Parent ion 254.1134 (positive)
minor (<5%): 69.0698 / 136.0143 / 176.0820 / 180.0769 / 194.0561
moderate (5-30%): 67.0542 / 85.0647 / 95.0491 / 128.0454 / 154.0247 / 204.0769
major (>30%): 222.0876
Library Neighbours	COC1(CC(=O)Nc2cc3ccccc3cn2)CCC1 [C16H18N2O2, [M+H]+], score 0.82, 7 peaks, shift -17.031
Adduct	[M+H]+
Formula	C11H15N3O4
Groups	carboxylic acid, amide, methoxy, pyrazole
Smiles	COC1(CC(=O)Nc2cc(C(=O)O)[nH]n2)CCC1
Instrument	Orbitrap ID-X
Collision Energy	NCE 30
